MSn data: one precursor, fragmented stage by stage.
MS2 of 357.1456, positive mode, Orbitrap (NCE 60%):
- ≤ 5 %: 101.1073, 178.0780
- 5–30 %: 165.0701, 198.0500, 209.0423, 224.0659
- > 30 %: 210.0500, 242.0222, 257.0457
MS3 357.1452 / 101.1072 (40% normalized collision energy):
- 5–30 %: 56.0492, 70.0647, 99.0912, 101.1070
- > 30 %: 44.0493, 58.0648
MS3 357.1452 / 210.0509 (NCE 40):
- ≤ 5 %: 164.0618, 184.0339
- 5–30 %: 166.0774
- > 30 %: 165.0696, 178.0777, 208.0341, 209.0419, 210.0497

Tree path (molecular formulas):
C20H25N2S2+, minus C15H12S2 gives C5H13N2+
C20H25N2S2+, minus C6H15N2S gives C14H10S+
- which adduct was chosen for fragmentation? [M+H]+
- So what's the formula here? C20H24N2S2
- Please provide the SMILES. CSc1ccc2c(c1)C(N1CCN(C)CC1)Cc1ccccc1S2
